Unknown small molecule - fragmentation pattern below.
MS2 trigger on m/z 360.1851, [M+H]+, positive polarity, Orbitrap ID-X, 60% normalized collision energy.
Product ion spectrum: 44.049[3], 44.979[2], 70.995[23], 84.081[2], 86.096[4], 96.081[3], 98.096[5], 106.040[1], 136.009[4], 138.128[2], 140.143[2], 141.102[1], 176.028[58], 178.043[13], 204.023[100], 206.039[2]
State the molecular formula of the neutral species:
C18H25N5OS
Total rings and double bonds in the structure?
9
Report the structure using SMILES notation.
Cc1nc(-c2ncccn2)sc1C(=O)NCC1CCCN(C(C)C)C1
